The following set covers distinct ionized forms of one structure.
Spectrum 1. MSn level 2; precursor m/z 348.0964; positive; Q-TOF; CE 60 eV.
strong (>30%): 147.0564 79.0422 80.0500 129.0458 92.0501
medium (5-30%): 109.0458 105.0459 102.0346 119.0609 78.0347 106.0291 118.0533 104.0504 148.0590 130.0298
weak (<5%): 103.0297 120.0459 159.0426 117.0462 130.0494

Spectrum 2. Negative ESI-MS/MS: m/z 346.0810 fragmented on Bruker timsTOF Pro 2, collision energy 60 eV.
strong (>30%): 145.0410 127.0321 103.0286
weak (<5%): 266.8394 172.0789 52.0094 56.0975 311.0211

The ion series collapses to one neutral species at 347.0891 from 348.0964 as [M+H]+, 347.0883 from 346.0810 as [M-H]-.
Predicted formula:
C17H12F3N3O2
Fragment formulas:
from the [M-H]- precursor, 145.0410 C8H5N2O-
Proposed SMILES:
O=C(NC(c1ccccc1)C(F)(F)F)c1cc(-c2cccnc2)on1
